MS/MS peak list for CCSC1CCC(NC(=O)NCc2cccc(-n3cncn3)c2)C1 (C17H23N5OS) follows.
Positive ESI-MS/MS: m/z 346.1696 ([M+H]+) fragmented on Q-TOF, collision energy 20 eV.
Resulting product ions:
>30%: 175.0984 [C9H11N4+] / 158.0720 [C9H8N3+] / 146.1005 [C7H16NS+]. 5-30%: 129.0741 [C7H13S+] / 284.1512 [C15H18N5O+] / 201.0780 [C10H9N4O+] / 346.1703 [C17H24N5OS+] / 172.0802 [C8H14NOS+].
CCS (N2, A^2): 182.1
